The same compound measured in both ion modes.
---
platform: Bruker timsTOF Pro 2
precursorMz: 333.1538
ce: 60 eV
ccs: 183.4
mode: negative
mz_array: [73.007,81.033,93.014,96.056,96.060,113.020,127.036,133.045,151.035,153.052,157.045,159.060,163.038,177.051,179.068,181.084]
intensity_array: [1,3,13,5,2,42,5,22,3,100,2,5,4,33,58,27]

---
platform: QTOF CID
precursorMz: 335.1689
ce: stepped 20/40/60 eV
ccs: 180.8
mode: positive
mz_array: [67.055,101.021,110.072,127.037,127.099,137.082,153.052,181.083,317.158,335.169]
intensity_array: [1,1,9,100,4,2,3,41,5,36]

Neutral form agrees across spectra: 334.1611 from 333.1538 as [M-H]-; 334.1616 from 335.1689 as [M+H]+.
FORMULA: C17H20F2N4O
FRAGMENTS: from the [M-H]- precursor, 181.084 C11H11F2-, 179.068 C11H9F2-, 177.051 C11H7F2-, 153.052 C9H7F2-, 113.020 C6H3F2-
SMILES: CCc1nc(CNC(=O)C2(c3cc(F)cc(F)c3)CCCC2)n[nH]1
